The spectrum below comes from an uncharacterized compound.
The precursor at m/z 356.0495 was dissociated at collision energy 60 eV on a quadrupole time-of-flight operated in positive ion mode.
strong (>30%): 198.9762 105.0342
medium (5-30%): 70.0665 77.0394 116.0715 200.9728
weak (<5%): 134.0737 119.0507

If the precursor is [M+H]+, then M = 356.0495 - 1.0073 = 355.0422 Da.
Elemental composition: C15H18BrNO4, +0.9 ppm, RDBE 7.
Fragment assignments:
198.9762 C8H8BrO+, loss of C7H11NO3
134.0737 C9H10O+, loss of C6H9BrNO3
116.0715 C5H10NO2+, loss of C10H9BrO2
105.0342 C7H5O+, loss of C8H14BrNO3
77.0394 C6H5+, loss of C9H14BrNO4; phenyl
70.0665 C4H8N+, loss of C11H11BrO4; pyrrolinium (proline/pyrrolidine immonium)
Matched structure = (2R)-1-[3-(3-bromo-4-methoxyphenyl)propanoyl]pyrrolidine-2-carboxylic acid, C15H18BrNO4, COc1ccc(CCC(=O)N2CCCC2C(=O)O)cc1Br
Stereoisomers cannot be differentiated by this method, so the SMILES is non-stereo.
